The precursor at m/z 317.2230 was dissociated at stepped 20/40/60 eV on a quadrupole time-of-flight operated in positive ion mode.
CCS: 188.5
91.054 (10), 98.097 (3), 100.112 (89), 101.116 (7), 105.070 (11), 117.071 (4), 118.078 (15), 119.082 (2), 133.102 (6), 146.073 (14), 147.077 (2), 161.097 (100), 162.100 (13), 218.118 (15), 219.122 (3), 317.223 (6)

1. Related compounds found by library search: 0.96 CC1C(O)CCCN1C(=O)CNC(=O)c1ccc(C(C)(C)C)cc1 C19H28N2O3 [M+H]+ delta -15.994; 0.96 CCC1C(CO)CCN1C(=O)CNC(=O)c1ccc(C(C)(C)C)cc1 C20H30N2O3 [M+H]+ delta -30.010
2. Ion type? [M+H]+
3. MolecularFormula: C19H28N2O2
4. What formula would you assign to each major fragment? 218.118 C13H16NO2+; 161.097 C11H13O+; 146.073 C10H10O+; 133.102 C10H13+; 118.078 C9H10+; 117.071 C9H9+; 100.112 C6H14N+
5. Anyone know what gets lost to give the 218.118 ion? C6H13N
6. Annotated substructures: amide; benzene ring
7. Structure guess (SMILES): CC(C)(C)c1ccc(C(=O)NCC(=O)N2CCCCCC2)cc1
